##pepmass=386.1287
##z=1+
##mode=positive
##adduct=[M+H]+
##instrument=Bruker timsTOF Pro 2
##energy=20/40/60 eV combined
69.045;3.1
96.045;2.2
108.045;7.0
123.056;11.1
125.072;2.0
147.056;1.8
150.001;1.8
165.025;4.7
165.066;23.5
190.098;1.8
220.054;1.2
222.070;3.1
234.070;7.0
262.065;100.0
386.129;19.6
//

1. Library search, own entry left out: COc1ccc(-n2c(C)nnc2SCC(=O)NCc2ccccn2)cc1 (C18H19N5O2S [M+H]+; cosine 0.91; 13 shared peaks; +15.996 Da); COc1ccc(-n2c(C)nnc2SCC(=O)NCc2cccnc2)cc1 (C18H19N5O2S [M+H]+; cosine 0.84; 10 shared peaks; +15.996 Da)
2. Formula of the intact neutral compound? C18H19N5O3S
3. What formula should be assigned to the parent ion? C18H20N5O3S+
4. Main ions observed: 262.065 C12H12N3O2S+; 234.070 C11H12N3OS+; 165.066 C8H9N2O2+; 123.056 C6H7N2O+; 108.045 C6H6NO+
5. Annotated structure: COc1ccc(-n2c(C)nnc2SCC(=O)NCc2ncccc2O)cc1
